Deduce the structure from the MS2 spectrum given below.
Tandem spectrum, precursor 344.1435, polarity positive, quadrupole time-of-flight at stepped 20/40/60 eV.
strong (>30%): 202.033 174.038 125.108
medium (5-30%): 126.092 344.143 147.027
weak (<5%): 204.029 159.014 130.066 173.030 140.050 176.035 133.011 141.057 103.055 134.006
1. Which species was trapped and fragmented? [M+H]+
2. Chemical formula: C18H21N3O2S
3. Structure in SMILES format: Cc1csc(-c2ccc(C(=O)NC(C)CN3CCCC3=O)cc2)n1
